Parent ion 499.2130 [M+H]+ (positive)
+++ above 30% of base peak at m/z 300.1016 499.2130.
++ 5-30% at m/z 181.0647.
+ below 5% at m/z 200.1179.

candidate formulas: C32H26N4O2 (+0.3 ppm), C20H39Cl2F3N2O2S (-0.8 ppm), C23H41Cl2O5P (-2.3 ppm), C14H36FN6O8PS (+4.1 ppm); 154 CHNOPSFCl formulas within 5 ppm
formula: C32H26N4O2
class: Benzenoids > Benzene and substituted derivatives > Anilides
smiles: Cc1nc2c([nH]1)CCN(C(=O)c1ccc(NC(=O)c3ccccc3-c3ccccc3)cc1)c1ccccc1-2
name: Conivaptan
instrument: Orbitrap ID-X
collision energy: 20% (normalized)
